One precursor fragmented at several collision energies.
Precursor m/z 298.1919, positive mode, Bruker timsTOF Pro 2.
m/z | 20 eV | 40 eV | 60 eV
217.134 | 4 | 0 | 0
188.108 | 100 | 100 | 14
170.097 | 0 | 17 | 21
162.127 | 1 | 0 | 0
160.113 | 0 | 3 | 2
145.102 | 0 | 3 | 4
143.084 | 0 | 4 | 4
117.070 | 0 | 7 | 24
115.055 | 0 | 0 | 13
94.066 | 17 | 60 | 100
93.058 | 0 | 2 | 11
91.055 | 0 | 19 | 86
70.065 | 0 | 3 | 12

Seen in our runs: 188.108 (C12H14NO+) tops the low-energy scan, 94.066 (C6H8N+) tops the high-energy scan.
1. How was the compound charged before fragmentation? [M+H]+
2. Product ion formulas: 188.108 C12H14NO+, 170.097 C12H12N+, 117.070 C9H9+, 115.055 C9H7+, 94.066 C6H8N+, 93.058 C6H7N+, 91.055 C7H7+, 70.065 C4H8N+
3. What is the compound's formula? C18H23N3O
4. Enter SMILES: n1(C)ccc(CNC(=O)N2CCCC2Cc2ccccc2)c1
